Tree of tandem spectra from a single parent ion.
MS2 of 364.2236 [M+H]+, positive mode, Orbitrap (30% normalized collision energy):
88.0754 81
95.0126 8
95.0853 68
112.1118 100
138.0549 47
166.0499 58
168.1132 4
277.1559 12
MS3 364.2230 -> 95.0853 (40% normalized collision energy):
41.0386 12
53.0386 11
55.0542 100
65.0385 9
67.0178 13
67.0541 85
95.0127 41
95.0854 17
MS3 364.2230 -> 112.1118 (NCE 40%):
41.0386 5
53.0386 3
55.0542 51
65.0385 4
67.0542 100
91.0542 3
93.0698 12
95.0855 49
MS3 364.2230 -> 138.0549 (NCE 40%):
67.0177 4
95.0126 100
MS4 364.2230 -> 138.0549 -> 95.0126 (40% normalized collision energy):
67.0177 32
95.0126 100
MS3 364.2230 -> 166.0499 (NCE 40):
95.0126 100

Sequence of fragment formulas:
C19H30N3O4+ -(C12H19N3O4)-> C7H11+
C19H30N3O4+ -(C12H16N2O4)-> C7H14N+
C19H30N3O4+ -(C12H22N2O2)-> C7H8NO2+ -(C2H5N)-> C5H3O2+
C19H30N3O4+ -(C11H22N2O)-> C8H8NO3+
FORMULA	C19H29N3O4
SMILES	CC(NC(=O)c1ccoc1)C(=O)NCC1(N2CCOCC2)CCCCC1
